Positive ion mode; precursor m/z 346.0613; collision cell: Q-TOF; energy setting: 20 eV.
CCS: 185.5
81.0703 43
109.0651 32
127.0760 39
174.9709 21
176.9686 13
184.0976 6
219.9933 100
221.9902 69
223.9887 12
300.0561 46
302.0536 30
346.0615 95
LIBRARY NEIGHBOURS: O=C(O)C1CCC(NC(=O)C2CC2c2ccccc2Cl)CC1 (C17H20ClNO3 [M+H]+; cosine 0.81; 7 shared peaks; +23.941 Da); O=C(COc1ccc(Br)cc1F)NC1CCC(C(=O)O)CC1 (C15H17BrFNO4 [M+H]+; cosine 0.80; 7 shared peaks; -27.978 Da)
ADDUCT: [M+H]+
CANDIDATE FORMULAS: C15H17Cl2NO4 (+1.6 ppm), C9H9F2N9O2S (-8.0 ppm), C11H7N9O5 (-8.7 ppm), C10H4F5N9 (+8.8 ppm); 105 CHNOPSFCl formulas within 10 ppm
FORMULA: C15H17Cl2NO4
FRAGMENTS: 300.0561 C14H16Cl2NO2+, 219.9933 C8H8Cl2NO2+, 184.0976 C9H14NO3+, 174.9709 C7H5Cl2O+, 127.0760 C7H11O2+, 109.0651 C7H9O+, 81.0703 C6H9+
RDBE: 7
SMILES: O=C(COc1cc(Cl)ccc1Cl)NC1CCC(C(=O)O)CC1
